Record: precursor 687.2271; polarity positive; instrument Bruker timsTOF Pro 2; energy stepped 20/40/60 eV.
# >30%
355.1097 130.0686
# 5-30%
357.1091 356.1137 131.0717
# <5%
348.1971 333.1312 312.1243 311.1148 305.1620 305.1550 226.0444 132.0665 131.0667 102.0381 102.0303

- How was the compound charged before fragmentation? [2M+Na]+
- Exact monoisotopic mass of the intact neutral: 332.1195
- Give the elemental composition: C17H20N2O3S
- In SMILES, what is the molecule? O(CCN1CCSCC1)C(=O)c1nc(C)oc1-c1ccccc1
